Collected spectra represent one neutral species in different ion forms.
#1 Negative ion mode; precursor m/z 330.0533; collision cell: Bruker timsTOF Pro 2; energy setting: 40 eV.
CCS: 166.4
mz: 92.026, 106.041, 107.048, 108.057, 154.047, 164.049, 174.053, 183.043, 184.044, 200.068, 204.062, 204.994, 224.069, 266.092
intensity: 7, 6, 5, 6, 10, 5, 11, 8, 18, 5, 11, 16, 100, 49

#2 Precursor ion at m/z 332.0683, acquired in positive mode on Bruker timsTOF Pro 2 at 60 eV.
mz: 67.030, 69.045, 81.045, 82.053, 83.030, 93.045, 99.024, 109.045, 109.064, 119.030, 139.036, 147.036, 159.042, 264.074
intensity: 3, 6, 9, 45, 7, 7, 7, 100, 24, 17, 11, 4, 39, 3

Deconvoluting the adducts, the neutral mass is 331.0606 from 330.0533 as [M-H]-, 331.0610 from 332.0683 as [M+H]+.
Question: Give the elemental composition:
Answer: C13H12F3N3O2S
Question: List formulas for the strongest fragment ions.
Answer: from the [M-H]- precursor, 204.994 C8H4F3OS-; 108.057 C5H6N3-; 106.041 C5H4N3-; 92.026 C4H2N3-
Question: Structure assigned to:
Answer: 2-methyl-N-(4-methylpyrimidin-2-yl)-4-(trifluoromethyl)benzene-1-sulfonamide
Question: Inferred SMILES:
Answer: FC(F)(F)c1ccc(S(=O)(=O)Nc2nccc(C)n2)c(C)c1
